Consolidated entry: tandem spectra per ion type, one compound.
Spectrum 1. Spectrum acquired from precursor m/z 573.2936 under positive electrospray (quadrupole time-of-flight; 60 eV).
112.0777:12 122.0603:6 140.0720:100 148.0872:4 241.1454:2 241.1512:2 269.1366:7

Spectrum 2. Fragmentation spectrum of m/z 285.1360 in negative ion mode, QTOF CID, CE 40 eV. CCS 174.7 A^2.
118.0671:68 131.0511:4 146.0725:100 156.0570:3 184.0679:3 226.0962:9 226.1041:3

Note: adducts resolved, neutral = 286.1432 from 573.2936 as [2M+H]+; 286.1433 from 285.1360 as [M-H]-.
- Give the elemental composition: C15H18N4O2
- MS2 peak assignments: from the [2M+H]+ precursor, 148.0872 C8H10N3+; 140.0720 C7H10NO2+; 122.0603 C7H8NO+
- Which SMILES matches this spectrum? Cc1n[nH]c2cc(NC(=O)CC3CCN(C)C3=O)ccc12
